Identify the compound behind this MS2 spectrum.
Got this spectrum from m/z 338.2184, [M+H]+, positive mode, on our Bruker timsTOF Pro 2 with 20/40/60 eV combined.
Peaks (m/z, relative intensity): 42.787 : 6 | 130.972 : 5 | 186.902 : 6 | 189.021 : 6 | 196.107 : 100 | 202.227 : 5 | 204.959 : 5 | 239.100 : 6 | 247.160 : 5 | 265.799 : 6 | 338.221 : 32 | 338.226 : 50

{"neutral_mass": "337.2114", "precursor_ion": "C16H28N5O3+", "fragments": "196.107 C9H14N3O2+", "formula": "C16H27N5O3", "rdbe": "6", "groups": "amide; tertiary amine; piperazine; morpholine", "smiles": "CC1CN(CCC(=O)N2CCN(C)CC2)CC(c2nc(C)no2)O1", "name": "3-[(2R,6R)-2-methyl-6-(3-methyl-1,2,4-oxadiazol-5-yl)morpholin-4-yl]-1-(4-methylpiperazin-1-yl)propan-1-one"}
